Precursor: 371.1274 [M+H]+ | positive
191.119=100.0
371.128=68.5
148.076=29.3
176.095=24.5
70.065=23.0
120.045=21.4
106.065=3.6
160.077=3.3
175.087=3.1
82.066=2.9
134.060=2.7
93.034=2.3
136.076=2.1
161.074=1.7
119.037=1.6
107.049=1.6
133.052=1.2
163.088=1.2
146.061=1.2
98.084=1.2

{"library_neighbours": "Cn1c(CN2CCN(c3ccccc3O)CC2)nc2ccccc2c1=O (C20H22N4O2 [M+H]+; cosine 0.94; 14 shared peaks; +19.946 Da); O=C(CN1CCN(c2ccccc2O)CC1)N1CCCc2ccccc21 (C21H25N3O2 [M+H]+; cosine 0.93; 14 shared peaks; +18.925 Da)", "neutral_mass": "370.1197", "formula": "C19H19ClN4O2", "smiles": "O=c1[nH]c(CN2CCN(c3ccccc3O)CC2)nc2cc(Cl)ccc12", "instrument": "Bruker timsTOF Pro 2", "collision_energy": "20/40/60 eV combined", "ccs": "191.4"}
